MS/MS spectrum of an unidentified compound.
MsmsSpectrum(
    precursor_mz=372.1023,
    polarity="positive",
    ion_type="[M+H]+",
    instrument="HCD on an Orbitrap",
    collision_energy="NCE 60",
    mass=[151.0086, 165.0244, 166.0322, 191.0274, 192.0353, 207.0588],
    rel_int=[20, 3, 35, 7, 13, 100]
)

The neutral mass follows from [M+H]+ as 372.1023 - 1.0073 = 371.0950 Da.
Of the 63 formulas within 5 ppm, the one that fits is C18H17N3O4S (+2.8 ppm, RDBE 12).
Reading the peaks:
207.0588 C10H11N2OS+, loss of C8H7NO3
192.0353 C9H8N2OS+, loss of C9H10NO3
191.0274 C9H7N2OS+, loss of C9H11NO3
166.0322 C8H8NOS+, loss of C10H10N2O3
165.0244 C8H7NOS+, loss of C10H11N2O3
151.0086 C7H5NOS+, loss of C11H13N2O3
Record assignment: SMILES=O(C)c1cccc2sc(N(C)CC(=O)Nc3ccc4c(c3)OCO4)nc12; formula=C18H17N3O4S
